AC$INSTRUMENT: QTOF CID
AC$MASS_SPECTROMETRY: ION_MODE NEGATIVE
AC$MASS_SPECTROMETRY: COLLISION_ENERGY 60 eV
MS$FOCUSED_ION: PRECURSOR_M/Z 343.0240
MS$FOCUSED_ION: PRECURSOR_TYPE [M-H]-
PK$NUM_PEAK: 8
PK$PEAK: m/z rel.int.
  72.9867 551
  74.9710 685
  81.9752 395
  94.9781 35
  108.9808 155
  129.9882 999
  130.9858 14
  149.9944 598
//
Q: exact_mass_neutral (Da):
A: 344.0310
Q: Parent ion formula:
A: C13H10ClF2N4OS-
Q: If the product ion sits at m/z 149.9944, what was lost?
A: C10H8ClNO
Q: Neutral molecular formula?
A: C13H11ClF2N4OS
Q: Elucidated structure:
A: O=C(Nc1nnc(C(F)F)s1)NC1CCc2cc(Cl)ccc21
Q: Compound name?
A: 1-(5-chloro-2,3-dihydro-1H-inden-1-yl)-3-[5-(difluoromethyl)-1,3,4-thiadiazol-2-yl]urea
